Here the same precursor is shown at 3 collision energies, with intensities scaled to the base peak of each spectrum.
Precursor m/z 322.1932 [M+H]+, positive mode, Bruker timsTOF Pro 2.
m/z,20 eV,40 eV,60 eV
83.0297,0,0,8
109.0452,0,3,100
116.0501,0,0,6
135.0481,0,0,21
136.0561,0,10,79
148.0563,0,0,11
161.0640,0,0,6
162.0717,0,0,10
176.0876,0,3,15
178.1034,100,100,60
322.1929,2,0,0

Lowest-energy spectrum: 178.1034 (C11H13FN+) on top. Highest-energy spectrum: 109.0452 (C7H6F+) on top.
Top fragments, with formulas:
178.1034 C11H13FN+, 176.0876 C11H11FN+, 148.0563 C9H7FN+, 136.0561 C8H7FN+, 135.0481 C8H6FN+, 109.0452 C7H6F+
From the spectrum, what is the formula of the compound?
C17H24FN3O2
Structure, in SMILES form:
COC1CC(C(N)=O)N(Cc2c(F)cccc2N2CCCC2)C1
